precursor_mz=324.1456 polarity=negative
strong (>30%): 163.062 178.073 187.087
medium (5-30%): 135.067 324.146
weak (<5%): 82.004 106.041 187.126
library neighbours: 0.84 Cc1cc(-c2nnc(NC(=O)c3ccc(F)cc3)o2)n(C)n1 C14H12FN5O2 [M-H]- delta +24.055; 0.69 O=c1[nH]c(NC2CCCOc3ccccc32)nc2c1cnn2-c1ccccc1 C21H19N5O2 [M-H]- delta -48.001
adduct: [M-H]-
neutral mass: 325.1539
formula: C17H19N5O2
fragments: 178.073 C7H8N5O-; 163.062 C7H7N4O-; 135.067 C6H7N4-
rdbe: 11
smiles: Cc1cc(-c2nnc(NC(=O)Cc3ccc(C)c(C)c3)o2)n(C)n1
instrument: Orbitrap ID-X
collision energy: NCE 30
